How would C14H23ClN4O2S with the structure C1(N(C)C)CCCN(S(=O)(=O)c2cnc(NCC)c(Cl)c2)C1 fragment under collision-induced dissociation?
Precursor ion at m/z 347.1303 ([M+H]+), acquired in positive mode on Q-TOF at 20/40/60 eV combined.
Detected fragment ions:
**strong (above 30% of base peak)** 302.073 [C12H17ClN3O2S+]
**medium (5-30%)** 194.061 195.068 211.064 248.026 [C8H11ClN3O2S+] 274.042 [C10H13ClN3O2S+] 347.130 [C14H24ClN4O2S+]
**weak (below 5%)** 131.061 141.022 165.023 166.030 167.039
CCS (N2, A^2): 182.7
